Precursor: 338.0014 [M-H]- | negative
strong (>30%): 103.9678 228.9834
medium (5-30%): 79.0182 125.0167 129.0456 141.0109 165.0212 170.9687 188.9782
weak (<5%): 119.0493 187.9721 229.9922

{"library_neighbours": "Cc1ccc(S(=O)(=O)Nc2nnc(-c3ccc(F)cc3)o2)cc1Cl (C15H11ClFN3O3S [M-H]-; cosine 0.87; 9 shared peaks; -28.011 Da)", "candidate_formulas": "C13H10ClN3O4S (+1.8 ppm), C11H15ClNO5PS (-3.0 ppm), C11H6FN5O5S (+3.9 ppm), C9H12Cl2N5O3P (+9.4 ppm); 108 CHNOPSFCl formulas within 10 ppm", "formula": "C13H10ClN3O4S", "precursor_ion": "C13H9ClN3O4S-", "fragments": "188.9782 C7H6ClO2S-, 170.9687 C7H4ClOS-, 125.0167 C7H6Cl-", "smiles": "Cc1c(Cl)cccc1S(=O)(=O)Nc1nnc(-c2ccco2)o1", "name": "3-chloro-N-[5-(furan-2-yl)-1,3,4-oxadiazol-2-yl]-2-methylbenzene-1-sulfonamide", "instrument": "Bruker timsTOF Pro 2", "collision_energy": "60 eV", "ccs": "172.5"}
